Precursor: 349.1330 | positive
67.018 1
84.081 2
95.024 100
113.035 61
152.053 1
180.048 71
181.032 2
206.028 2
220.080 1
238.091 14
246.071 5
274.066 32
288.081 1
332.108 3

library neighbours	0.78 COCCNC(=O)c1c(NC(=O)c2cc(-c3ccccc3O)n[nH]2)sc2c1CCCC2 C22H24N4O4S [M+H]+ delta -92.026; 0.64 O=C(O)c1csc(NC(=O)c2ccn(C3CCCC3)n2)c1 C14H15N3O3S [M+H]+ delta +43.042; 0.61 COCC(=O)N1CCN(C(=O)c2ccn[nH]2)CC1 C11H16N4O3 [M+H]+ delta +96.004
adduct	[M+H]+
neutral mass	348.1256
formula	C16H20N4O3S
smiles	c12sc(NC(=O)c3ccn[nH]3)c(C(N)=O)c1CC(C)(C)OC2(C)C
instrument	Orbitrap ID-X
collision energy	NCE 60
